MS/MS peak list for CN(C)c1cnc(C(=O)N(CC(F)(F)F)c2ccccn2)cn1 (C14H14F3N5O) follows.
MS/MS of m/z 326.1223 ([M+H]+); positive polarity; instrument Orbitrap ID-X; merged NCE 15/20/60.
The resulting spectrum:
42.0337 3
80.0366 13
95.0601 89
140.0817 10
150.0663 52
168.0770 100
